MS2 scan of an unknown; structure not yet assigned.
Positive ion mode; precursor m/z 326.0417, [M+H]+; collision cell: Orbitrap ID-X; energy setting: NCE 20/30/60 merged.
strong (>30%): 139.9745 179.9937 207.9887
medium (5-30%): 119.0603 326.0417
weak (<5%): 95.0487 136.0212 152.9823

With [M+H]+ as the ion type, we get M = 326.0417 - 1.0073 = 325.0344.
Mass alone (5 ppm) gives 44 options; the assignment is C16H11N3OS2, error +0.2 ppm, RDBE 13.
Breaking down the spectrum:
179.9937 C8H6NS2+, loss of C8H6N2O
119.0603 C7H7N2+, loss of C9H5NOS2
Structural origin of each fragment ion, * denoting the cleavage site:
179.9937 *Cc1nc(-c2cccs2)cs1
The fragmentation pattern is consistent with c1ccc(-c2noc(Cc3nc(-c4cccs4)cs3)n2)cc1, formula C16H11N3OS2.
